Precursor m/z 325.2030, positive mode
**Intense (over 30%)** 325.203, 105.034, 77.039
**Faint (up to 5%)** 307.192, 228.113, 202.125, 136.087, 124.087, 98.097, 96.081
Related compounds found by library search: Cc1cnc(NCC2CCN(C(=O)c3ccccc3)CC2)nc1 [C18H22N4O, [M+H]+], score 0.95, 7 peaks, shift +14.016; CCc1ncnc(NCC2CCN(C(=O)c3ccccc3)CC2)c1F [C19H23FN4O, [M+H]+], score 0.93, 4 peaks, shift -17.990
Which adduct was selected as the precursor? [M+H]+
Formula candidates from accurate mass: C19H24N4O (+2.2 ppm), C15H29FO6 (+2.8 ppm), C19H32S2 (+3.6 ppm), C13H26F2N4O3 (-4.9 ppm), C15H30ClFN2O2 (-7.0 ppm); 24 CHNOPSFCl formulas within 10 ppm
Based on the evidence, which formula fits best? C19H24N4O
Which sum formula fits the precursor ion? C19H25N4O+
Characteristic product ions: 105.034 = benzoyl, 77.039 = phenyl
What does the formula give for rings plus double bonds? 10
Elucidated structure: Cc1cnc(NCC2CCN(C(=O)c3ccccc3)CC2)nc1C
Which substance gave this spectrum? N-[(1-benzoylpiperidin-4-yl)methyl]-4,5-dimethylpyrimidin-2-amine
MS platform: Bruker timsTOF Pro 2
Which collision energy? stepped 20/40/60 eV
Collision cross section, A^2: 179.0
